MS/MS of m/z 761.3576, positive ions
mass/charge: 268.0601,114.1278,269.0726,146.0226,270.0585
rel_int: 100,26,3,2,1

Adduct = [2M+H]+
Formula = C22H24N2O4
Fragments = 268.0601 C15H10NO4+, 114.1278 C7H16N+
Smiles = CN(C(=O)c1ccccc1NC(=O)c1cccc2c1OCO2)C1CCCCC1
Name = N-{2-[cyclohexyl(methyl)carbamoyl]phenyl}-1,3-dioxaindane-4-carboxamide
Instrument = Bruker timsTOF Pro 2
Collision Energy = 60 eV
